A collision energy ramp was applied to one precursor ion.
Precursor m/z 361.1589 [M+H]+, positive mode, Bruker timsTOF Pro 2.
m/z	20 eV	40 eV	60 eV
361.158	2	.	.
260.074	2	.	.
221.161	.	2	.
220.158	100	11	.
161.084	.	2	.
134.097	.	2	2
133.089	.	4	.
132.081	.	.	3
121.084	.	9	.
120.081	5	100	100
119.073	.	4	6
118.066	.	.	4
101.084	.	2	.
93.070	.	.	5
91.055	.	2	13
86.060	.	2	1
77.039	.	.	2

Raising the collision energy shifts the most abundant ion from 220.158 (C13H20N2O+) to 120.081 (C8H10N+).
Fragment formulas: 220.158 C13H20N2O+, 120.081 C8H10N+, 91.055 C7H7+
What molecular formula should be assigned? C19H24N2O3S
Predicted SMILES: CCCNC(=O)CCN(c1ccc(C)cc1)S(=O)(=O)c1ccccc1
